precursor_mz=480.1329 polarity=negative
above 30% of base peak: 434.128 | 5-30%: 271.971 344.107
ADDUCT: [M+HCOO]-
CANDIDATE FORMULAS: C24H22ClN3O3 (-0.6 ppm), C17H21F4N5O2S (-1.2 ppm), C23H27Cl2NO3 (-4.8 ppm), C16H29Cl2F2N3O2S (+4.9 ppm); 105 CHNOPSFCl formulas within 5 ppm
FORMULA: C24H22ClN3O3
FRAGMENTS: 434.128 C24H21ClN3O3-
SMILES: Cc1ccc(C(=O)Nc2ccc(C(=O)NCCNC(=O)c3ccccc3Cl)cc2)cc1
INSTRUMENT: Orbitrap ID-X
COLLISION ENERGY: NCE 20%
